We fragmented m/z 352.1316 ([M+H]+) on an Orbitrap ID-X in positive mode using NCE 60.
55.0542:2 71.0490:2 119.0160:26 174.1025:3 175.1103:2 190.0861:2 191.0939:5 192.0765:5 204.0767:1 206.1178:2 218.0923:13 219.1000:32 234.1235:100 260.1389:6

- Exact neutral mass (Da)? 351.1253
- Chemical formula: C16H21N3O4S
- Functional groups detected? ester; sulfone; methoxy; pyridine; pyrazole
- Which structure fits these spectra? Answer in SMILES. COC(=O)c1cc(C(C)C)nc2c1c(C)nn2C1CCS(=O)(=O)C1
